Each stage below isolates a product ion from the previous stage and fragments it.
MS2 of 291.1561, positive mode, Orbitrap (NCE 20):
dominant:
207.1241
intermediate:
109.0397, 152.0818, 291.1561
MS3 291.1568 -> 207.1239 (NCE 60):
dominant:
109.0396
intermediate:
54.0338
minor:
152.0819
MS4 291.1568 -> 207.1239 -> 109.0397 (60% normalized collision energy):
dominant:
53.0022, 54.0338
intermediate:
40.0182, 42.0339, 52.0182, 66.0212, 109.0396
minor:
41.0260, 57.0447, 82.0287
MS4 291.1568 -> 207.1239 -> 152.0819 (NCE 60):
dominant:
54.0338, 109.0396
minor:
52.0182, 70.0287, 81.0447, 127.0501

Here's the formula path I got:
C13H19N6O2+ -(C3H4N2O)-> C10H15N4O+ -(C5H10N2)-> C5H5N2O+
C13H19N6O2+ -(C3H4N2O)-> C10H15N4O+ -(C3H5N)-> C7H10N3O+
Question: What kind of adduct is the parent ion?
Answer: [M+H]+
Question: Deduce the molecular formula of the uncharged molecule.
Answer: C13H18N6O2
Question: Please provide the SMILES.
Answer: n1ccc(C(=O)N2CCN(Cc3noc(C)n3)CC2)n1C
